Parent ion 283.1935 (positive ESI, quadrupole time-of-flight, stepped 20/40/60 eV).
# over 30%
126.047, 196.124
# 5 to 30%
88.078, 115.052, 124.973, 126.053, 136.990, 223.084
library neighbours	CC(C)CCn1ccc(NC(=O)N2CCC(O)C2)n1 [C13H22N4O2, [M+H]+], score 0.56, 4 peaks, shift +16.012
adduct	[M+H]+
candidate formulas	C14H23FN4O (+2.2 ppm), C12H28FN2O2P (-3.6 ppm), C17H22N4 (+6.3 ppm); 11 CHNOPSFCl formulas within 10 ppm
formula	C14H23FN4O
fragments	196.124 C10H15FN3+, 126.047 C5H5FN3+, 88.078 C4H10NO+
name	N-[2-ethyl-2-(morpholin-4-yl)butyl]-5-fluoropyrimidin-2-amine
smiles	CCC(CC)(CNc1ncc(F)cn1)N1CCOCC1
